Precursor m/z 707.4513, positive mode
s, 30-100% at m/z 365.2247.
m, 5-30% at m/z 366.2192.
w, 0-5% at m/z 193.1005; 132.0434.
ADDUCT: [2M+Na]+
FORMULA: C21H30N2O2
GROUPS: lactam, alcohol, tertiary amine, piperidine
SMILES: O=C1CCCN1C1CCCN(CC2(O)C3C4CC5C6CC(C53)C2C64)C1
INSTRUMENT: Bruker timsTOF Pro 2
COLLISION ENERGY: 20/40/60 eV combined
CCS: 260.2
